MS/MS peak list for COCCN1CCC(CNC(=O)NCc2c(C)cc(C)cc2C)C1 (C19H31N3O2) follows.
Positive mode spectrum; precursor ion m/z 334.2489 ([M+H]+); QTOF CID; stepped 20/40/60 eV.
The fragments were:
m/z:
91.054; 105.070; 115.055; 117.070; 118.078; 133.102; 142.123; 153.103; 159.150; 185.129; 334.249
Abund:
0.04; 0.08; 0.02; 0.03; 0.03; 0.57; 0.05; 0.31; 0.06; 1.00; 0.20
assignment:
C7H7+; C8H9+; C9H7+; C9H9+; C9H10+; C10H13+; C8H16NO+; C8H13N2O+; C8H19N2O+; C9H17N2O2+; C19H32N3O2+
Ion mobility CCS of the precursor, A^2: 182.1
